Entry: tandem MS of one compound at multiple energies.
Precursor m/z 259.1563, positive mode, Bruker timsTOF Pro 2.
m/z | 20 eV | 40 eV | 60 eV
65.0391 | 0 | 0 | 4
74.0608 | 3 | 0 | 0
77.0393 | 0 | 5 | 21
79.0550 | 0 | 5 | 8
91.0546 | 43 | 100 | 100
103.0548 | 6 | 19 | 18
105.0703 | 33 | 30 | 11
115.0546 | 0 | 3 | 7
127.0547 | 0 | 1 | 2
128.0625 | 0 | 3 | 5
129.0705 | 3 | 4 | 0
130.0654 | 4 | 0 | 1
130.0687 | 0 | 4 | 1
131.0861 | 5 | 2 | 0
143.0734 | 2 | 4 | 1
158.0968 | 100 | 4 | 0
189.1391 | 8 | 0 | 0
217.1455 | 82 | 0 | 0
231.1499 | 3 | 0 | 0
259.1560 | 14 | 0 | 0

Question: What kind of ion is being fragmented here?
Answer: [M+H]+
Question: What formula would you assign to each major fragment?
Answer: 217.1455 C12H17N4+; 105.0703 C8H9+; 103.0548 C8H7+; 91.0546 C7H7+; 77.0393 C6H5+
Question: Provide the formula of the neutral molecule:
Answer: C14H18N4O
Question: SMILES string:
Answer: CC(=O)N(C)Cc1cn(CCc2ccccc2)nn1
